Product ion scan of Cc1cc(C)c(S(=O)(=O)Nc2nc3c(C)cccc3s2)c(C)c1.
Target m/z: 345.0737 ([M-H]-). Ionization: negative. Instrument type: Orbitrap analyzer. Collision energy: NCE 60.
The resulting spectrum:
**+++ (> 30 %)** 162.0248 [C8H6N2S-]
**++ (5–30 %)** 119.0859 [C9H11-], 163.0327 [C8H7N2S-]
**+ (≤ 5 %)** 63.9618 [O2S-], 161.0171 [C8H5N2S-], 183.0476 [C9H11O2S-]
